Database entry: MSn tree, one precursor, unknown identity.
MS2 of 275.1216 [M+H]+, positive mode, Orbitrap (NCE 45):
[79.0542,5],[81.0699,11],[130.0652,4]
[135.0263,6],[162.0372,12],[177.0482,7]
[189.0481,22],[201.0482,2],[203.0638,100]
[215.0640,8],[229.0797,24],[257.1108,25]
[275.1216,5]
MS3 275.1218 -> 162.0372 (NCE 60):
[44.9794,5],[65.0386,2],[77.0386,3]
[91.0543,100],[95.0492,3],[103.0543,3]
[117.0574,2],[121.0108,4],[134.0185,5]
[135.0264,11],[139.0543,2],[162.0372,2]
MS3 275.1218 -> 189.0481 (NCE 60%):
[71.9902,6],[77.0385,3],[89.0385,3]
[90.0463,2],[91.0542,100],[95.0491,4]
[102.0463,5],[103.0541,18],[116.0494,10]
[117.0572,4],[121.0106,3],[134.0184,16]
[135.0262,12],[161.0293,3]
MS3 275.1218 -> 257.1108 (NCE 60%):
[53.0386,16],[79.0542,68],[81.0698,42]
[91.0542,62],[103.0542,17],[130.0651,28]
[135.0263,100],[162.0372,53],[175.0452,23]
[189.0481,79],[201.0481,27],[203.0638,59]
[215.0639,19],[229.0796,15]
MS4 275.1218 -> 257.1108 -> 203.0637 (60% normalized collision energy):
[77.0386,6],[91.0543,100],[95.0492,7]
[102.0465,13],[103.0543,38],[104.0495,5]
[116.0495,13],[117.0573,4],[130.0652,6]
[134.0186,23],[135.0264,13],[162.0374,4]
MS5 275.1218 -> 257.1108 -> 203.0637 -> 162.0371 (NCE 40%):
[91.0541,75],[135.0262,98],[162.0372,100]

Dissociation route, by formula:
C15H19N2OS+ -(C6H11NO)-> C9H8NS+
C15H19N2OS+ -(C5H10O)-> C10H9N2S+
C15H19N2OS+ -(H2O)-> C15H17N2S+ -(C4H6)-> C11H11N2S+ -(C2H3N)-> C9H8NS+
- What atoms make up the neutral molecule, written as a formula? C15H18N2OS
- Predicted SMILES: OC1CCCN(c2ncc(-c3ccccc3)s2)CC1
